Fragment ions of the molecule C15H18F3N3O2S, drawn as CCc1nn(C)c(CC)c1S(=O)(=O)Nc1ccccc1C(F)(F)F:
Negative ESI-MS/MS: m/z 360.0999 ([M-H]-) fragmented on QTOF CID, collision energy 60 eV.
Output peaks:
# +++, over 30%
90.0354; 159.0300; 163.0345; 165.0498
# ++, 5 to 30%
135.0942; 148.0115; 150.0261; 153.0486; 158.0235; 160.0371; 165.0444; 165.0557
CCS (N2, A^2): 174.3
